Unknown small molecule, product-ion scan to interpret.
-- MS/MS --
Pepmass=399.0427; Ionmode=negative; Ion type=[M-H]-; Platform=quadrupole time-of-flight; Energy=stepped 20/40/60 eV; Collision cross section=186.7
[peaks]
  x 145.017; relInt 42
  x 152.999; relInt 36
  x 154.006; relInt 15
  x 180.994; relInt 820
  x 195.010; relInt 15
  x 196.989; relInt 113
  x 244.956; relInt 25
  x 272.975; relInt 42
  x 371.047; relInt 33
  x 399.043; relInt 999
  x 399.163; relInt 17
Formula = C16H17ClN2O6S
Smiles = S(=O)(=O)(c1cc2c(cc1Cl)NC(=O)CO2)N(CCOC)Cc1ccco1
